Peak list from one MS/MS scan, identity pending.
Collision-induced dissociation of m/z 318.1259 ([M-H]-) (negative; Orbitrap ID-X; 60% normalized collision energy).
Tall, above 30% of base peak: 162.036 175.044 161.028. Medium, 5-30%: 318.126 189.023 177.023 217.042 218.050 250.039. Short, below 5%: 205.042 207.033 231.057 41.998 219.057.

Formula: C16H18FN3O3
Smiles: c1(=O)c(C(=O)NCCN2CCOCC2)c[nH]c2c(F)cccc12
